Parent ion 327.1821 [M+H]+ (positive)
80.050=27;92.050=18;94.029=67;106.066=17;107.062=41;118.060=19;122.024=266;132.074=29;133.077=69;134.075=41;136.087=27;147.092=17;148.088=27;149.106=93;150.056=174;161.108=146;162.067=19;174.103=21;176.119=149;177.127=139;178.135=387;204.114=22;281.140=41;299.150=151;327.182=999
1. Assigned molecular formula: C18H22N4O2
2. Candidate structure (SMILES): CCOc1ncccc1C(=O)NCc1ccnc(N2CCCC2)c1
3. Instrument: Bruker timsTOF Pro 2
4. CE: stepped 20/40/60 eV
5. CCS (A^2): 185.2
